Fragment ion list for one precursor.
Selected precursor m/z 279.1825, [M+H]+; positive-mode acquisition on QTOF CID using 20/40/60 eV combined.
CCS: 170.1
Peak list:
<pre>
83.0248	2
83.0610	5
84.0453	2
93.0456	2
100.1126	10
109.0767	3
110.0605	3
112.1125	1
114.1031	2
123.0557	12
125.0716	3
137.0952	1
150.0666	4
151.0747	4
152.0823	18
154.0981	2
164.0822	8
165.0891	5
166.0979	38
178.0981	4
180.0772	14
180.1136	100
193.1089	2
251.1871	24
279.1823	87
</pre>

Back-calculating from [M+H]+, 279.1825 - 1.0073 yields a neutral mass of 278.1752 Da.
Filtering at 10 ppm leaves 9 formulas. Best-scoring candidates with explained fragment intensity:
C14H22N4O2 +3.4 ppm, 98%
C14H30OS2 +5.1 ppm, 10%
C9H23ClN8 +6.5 ppm, 45%
C13H26O6 +8.2 ppm, 10%
Result: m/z 251.1871 explained (C13H23N4O+, C14H22N4O2); not explained (C9H23ClN8).
Given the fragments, C14H22N4O2 is the most plausible formula (+3.4 ppm; RDBE 6).
Consistent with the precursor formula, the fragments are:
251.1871 C13H23N4O+, loss of carbon monoxide (CO)
180.1136 C9H14N3O+, loss of C5H9NO
180.0772 C8H10N3O2+, loss of C6H13N
166.0979 C8H12N3O+, loss of C6H11NO
152.0823 C7H10N3O+, loss of C7H13NO
123.0557 C6H7N2O+, loss of C8H16N2O
100.1126 C6H14N+, loss of C8H9N3O2
Likely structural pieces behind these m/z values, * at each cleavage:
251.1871 *CN(CCN(*)CC(C)C)c1nc(C)cc(OC)n1
180.1136 *CCN(C*)c1nc(C)cc(OC)n1
180.0772 *C(=O)CN(*)c1nc(C)cc(OC)n1
123.0557 *c1nc(C)cc(OC)n1
Assigned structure COc1cc(C)nc(N2CCN(CC(C)C)C(=O)C2)n1; molecular formula C14H22N4O2.
